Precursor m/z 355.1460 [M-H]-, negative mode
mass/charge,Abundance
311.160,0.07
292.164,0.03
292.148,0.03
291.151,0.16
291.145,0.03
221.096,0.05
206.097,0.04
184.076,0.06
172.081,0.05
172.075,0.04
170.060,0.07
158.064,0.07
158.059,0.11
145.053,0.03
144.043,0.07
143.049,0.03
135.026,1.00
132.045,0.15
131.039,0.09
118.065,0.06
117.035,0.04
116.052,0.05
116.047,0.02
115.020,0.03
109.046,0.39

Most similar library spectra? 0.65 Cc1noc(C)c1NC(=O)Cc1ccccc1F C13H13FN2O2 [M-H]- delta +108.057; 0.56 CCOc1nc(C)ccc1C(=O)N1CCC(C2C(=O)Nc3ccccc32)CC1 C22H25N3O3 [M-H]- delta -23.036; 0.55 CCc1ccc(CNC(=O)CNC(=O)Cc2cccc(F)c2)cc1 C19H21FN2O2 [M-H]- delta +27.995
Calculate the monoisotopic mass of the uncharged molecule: 356.1536
MolecularFormula: C20H21FN2O3
Key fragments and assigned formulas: 311.160 C19H20FN2O-, 292.164 C19H20N2O-, 135.026 C8H4FO-, 132.045 C8H6NO-, 109.046 C7H6F-
Report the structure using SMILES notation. O=C(O)c1ccc(CN2CCN(C(=O)Cc3ccccc3F)CC2)cc1
Which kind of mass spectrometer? Bruker timsTOF Pro 2
Which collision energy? 40 eV
CCS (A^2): 181.1
